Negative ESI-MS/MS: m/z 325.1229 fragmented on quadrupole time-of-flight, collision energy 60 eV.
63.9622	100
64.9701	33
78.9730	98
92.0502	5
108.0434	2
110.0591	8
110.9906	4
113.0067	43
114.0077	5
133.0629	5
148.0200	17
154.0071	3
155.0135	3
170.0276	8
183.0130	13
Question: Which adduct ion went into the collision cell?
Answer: [M-H]-
Question: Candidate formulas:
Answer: C13H16F2N6O2 (-0.3 ppm), C15H22N2O4S (+0.5 ppm), C14H25Cl2FN2O (-8.0 ppm); 54 CHNOPSFCl formulas within 10 ppm
Question: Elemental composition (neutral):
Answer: C15H22N2O4S
Question: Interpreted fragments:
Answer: 170.0276 C7H8NO2S-; 92.0502 C6H6N-; 78.9730 HNO2S-; 64.9701 HO2S-; 63.9622 O2S-
Question: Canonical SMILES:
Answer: NC(=O)CC(NS(=O)(=O)Cc1ccccc1)C1CCOCC1
Question: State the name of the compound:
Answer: 3-(oxan-4-yl)-3-(phenylmethanesulfonamido)propanamide
